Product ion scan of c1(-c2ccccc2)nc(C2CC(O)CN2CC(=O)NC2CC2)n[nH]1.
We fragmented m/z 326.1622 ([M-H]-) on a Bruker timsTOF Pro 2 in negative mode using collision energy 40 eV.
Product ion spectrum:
[170.0724, int 999 <C10H8N3->; 198.0675, int 405 <C11H8N3O->; 200.0833, int 167 <C11H10N3O->; 172.0879, int 115 <C10H10N3->; 241.1092, int 105 <C13H13N4O->; 157.0644, int 60; 209.0835, int 52 <C12H9N4->; 223.0986, int 30 <C13H11N4->; 144.0565, int 29 <C8H6N3->; 199.0986, int 28 <C11H11N4->; 326.1621, int 25 <C17H20N5O2->; 184.0885, int 24 <C11H10N3->; 196.0869, int 23 <C12H10N3->; 229.1107, int 23 <C12H13N4O->; 142.0657, int 23]
